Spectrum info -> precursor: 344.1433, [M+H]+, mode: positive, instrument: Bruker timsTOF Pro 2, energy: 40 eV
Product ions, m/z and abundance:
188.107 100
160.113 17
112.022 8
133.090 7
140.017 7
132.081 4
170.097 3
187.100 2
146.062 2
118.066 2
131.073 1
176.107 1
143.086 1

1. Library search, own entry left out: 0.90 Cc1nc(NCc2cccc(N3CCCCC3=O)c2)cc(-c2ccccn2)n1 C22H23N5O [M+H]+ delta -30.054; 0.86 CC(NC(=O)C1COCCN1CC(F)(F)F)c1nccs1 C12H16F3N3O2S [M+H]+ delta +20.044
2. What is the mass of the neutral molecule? 343.1354
3. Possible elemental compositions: C12H27Cl2N5S (-1.2 ppm), C18H21N3O2S (+1.7 ppm), C11H18FN9OS (+6.2 ppm), C12H21ClF3N5O (-7.7 ppm), C15H25N3O2S2 (-8.1 ppm); 59 CHNOPSFCl formulas within 10 ppm
4. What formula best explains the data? C18H21N3O2S
5. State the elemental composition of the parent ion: C18H22N3O2S+
6. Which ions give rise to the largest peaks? 188.107 C12H14NO+, 160.113 C11H14N+, 112.022 C5H6NS+
7. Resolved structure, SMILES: CCc1ncc(C(=O)NCc2cccc(N3CCCCC3=O)c2)s1
